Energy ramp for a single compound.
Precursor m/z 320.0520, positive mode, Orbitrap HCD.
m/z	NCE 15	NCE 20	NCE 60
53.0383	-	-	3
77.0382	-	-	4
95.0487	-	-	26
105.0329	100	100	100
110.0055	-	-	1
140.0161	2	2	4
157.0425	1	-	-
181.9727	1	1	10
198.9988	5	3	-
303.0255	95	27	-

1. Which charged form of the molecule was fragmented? [M+H]+
2. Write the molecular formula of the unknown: C14H13N3O2S2
3. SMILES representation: Cc1cc(C(N)=O)c(NC(=S)NC(=O)c2ccccc2)s1
